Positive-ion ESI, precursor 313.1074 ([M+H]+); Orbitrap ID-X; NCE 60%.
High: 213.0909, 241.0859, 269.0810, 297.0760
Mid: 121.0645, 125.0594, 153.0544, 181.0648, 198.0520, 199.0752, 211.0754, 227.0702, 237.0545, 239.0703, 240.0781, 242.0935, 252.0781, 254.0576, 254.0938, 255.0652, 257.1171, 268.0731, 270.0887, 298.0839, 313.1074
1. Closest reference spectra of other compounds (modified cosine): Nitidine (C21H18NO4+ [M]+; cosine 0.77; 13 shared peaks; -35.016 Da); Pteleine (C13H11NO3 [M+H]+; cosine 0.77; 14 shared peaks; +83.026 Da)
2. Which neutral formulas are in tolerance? C10H18ClFN4O4 (+0.2 ppm), C9H18F2N6S2 (-0.4 ppm), C18H16O5 (+1.1 ppm), C19H12N4O (-3.2 ppm), C11H19ClF2N4S (+4.6 ppm); 26 CHNOPSFCl formulas within 5 ppm
3. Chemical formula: C18H16O5
4. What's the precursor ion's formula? C18H17O5+
5. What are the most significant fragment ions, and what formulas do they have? 297.0760 C17H13O5+; 270.0887 C16H14O4+; 269.0810 C16H13O4+; 255.0652 C15H11O4+; 252.0781 C16H12O3+; 241.0859 C15H13O3+; 240.0781 C15H12O3+; 239.0703 C15H11O3+
6. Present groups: methoxy, benzene ring
7. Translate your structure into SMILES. COc1ccc(-c2coc3cc(OC)c(OC)cc3c2=O)cc1
8. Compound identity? 4',6,7-Trimethoxyisoflavone
9. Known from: Myroxylon peruiferum
